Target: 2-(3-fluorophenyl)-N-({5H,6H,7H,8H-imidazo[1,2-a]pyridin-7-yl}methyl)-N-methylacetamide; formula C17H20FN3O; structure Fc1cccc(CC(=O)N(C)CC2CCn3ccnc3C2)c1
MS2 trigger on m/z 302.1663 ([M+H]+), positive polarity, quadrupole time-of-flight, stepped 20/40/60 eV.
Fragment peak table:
m/z: 109.046 Int.: 225 "C7H6F+"
m/z: 119.061 Int.: 57
m/z: 120.069 Int.: 60 "C7H8N2+"
m/z: 121.077 Int.: 172
m/z: 135.092 Int.: 524
m/z: 166.135 Int.: 191
m/z: 284.156 Int.: 60 "C17H19FN3+"
m/z: 302.167 Int.: 1000 "C17H21FN3O+"
